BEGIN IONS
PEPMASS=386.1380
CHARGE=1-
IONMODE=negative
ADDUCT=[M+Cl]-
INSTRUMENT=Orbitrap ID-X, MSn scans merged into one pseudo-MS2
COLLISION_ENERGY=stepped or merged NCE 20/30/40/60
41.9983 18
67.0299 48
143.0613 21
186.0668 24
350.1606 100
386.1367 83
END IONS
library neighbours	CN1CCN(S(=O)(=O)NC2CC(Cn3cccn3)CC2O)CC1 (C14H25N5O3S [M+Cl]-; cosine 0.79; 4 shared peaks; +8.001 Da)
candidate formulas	C19H21N5O2 (-2.6 ppm), C11H23ClFN9O (-3.5 ppm), C13H26ClN5O4 (+3.6 ppm); 20 CHNOPSFCl formulas within 5 ppm
formula	C19H21N5O2
fragments	350.1606 C19H20N5O2-; 186.0668 C10H8N3O-; 143.0613 C9H7N2-; 67.0299 C3H3N2-; 41.9983 CNO-
neutral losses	ClH (hydrogen chloride) to 350.1606
smiles	[nH]1nccc1-c1cccc(C(=O)NC2CC(Cn3cccn3)CC2O)c1
